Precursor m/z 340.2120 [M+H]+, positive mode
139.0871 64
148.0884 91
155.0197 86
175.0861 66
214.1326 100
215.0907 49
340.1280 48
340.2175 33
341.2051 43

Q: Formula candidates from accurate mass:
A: C19H25N5O (-3.5 ppm), C11H26FN7O4 (+5.0 ppm), C14H25N7O3 (+8.4 ppm), C12H27F2N7S (+9.0 ppm), C15H33NO5S (-9.5 ppm); 22 CHNOPSFCl formulas within 10 ppm
Q: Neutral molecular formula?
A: C19H25N5O
Q: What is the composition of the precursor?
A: C19H26N5O+
Q: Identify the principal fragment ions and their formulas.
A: 214.1326 C13H16N3+; 175.0861 C10H11N2O+
Q: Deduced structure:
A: Cc1cccc(NC(=O)C2CCCN(c3cc(C(C)C)ncn3)C2)n1
Q: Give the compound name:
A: N-(6-methylpyridin-2-yl)-1-[6-(propan-2-yl)pyrimidin-4-yl]piperidine-3-carboxamide
Q: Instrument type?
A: Bruker timsTOF Pro 2
Q: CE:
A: stepped 20/40/60 eV
Q: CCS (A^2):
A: 186.8
